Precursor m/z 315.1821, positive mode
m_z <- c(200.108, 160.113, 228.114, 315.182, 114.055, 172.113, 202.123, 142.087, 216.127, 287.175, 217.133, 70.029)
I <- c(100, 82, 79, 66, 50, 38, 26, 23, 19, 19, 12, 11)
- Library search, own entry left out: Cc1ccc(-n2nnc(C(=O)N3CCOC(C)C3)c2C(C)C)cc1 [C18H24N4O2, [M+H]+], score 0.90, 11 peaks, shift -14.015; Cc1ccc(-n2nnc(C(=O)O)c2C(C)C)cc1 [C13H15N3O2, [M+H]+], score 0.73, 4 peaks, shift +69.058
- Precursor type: [M+H]+
- Elemental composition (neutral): C17H22N4O2
- For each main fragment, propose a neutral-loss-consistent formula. 228.114 C13H14N3O+, 114.055 C5H8NO2+, 70.029 C3H4NO+
- So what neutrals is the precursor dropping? C4H9NO (morpholine) to 228.114
- SMILES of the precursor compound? Cc1ccc(-n2nnc(C(=O)N3CCOCC3)c2C(C)C)cc1
- State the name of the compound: 4-[1-(4-methylphenyl)-5-(propan-2-yl)-1H-1,2,3-triazole-4-carbonyl]morpholine
- Instrument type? Bruker timsTOF Pro 2
- Energy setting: 20 eV
- Collision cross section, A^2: 176.7
